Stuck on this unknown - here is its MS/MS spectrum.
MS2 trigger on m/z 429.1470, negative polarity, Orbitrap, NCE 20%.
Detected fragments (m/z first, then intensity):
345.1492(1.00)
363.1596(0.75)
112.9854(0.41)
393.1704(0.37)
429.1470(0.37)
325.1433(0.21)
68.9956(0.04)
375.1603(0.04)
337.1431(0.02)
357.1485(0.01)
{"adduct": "[M+Cl]-", "neutral_mass": "394.1792", "formula": "C21H27FO6", "smiles": "CC12C=CC(=O)C=C1CCC1C3CC(O)C(O)(C(=O)CO)C3(C)CC(O)C12F", "name": "triamcinolone"}
